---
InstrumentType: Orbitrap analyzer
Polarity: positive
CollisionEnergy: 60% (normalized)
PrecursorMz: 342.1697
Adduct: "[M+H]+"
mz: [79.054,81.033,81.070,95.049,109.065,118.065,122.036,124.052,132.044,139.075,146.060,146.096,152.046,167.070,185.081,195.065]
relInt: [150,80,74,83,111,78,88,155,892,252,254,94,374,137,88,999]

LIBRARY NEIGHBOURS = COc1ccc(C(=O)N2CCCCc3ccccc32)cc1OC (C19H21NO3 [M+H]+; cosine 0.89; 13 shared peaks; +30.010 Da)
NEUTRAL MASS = 341.1627
FORMULA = C20H23NO4
PRECURSOR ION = C20H24NO4+
FRAGMENTS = 195.065 C10H11O4+, 167.070 C9H11O3+, 152.046 C8H8O3+, 146.060 C9H8NO+, 139.075 C8H11O2+, 132.044 C8H6NO+, 124.052 C7H8O2+, 79.054 C6H7+
SMILES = COc1cc(C(=O)N2c3ccccc3CCC2C)cc(OC)c1OC
